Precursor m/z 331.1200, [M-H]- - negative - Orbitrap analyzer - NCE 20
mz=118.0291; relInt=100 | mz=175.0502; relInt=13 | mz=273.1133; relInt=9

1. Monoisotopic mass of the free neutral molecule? 332.1273
2. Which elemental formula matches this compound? C19H16N4O2
3. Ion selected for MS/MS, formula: C19H15N4O2-
4. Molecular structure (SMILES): Cn1cc(C=NNC(=O)COc2ccccc2C#N)c2ccccc21
